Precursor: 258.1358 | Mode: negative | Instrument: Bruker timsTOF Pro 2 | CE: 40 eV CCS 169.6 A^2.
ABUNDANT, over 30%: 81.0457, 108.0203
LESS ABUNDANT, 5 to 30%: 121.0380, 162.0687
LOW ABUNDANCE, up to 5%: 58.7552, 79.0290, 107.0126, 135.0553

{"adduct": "[M-H]-", "formula": "C13H17N5O", "name": "N-[1-(cyclopropylmethyl)-1H-pyrazol-4-yl]-2-(4-methyl-1H-pyrazol-1-yl)acetamide", "smiles": "Cc1cnn(CC(=O)Nc2cnn(CC3CC3)c2)c1"}
